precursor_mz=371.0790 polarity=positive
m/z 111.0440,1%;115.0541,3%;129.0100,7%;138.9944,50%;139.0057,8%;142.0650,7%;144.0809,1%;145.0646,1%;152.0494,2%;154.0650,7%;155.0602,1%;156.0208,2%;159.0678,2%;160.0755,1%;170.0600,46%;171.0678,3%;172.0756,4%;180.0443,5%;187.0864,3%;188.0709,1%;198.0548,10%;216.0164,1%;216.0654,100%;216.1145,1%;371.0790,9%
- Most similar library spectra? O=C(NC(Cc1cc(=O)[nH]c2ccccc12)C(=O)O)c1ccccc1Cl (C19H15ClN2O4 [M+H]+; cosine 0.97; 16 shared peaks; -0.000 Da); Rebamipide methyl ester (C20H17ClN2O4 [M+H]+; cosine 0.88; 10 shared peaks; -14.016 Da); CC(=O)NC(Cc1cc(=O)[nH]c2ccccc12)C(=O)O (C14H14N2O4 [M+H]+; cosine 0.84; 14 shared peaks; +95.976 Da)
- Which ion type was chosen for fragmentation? [M+H]+
- Molecular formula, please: C19H15ClN2O4
- Which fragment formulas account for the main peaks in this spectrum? 216.0654 C12H10NO3+; 170.0600 C11H8NO+; 138.9944 C7H4ClO+
- Which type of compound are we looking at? Benzoic acids and derivatives
- What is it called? rebamipide
- Translate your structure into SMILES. O=C(NC(Cc1cc(=O)[nH]c2ccccc12)C(=O)O)c1ccc(Cl)cc1
- Which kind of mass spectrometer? Orbitrap ID-X
- Collision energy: merged NCE 20/30/60
